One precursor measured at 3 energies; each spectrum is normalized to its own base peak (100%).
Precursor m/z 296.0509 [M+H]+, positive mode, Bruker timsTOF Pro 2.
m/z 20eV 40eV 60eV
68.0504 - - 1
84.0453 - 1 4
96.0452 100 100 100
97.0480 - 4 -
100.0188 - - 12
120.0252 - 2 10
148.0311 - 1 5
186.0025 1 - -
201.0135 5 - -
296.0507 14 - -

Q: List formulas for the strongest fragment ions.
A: 120.0252 C7H3FN+
Q: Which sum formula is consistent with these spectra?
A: C12H10FN3O3S
Q: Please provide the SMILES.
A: Cc1cnc(CNS(=O)(=O)c2cccc(F)c2C#N)o1
Q: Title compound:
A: 2-cyano-3-fluoro-N-[(5-methyl-1,3-oxazol-2-yl)methyl]benzene-1-sulfonamide
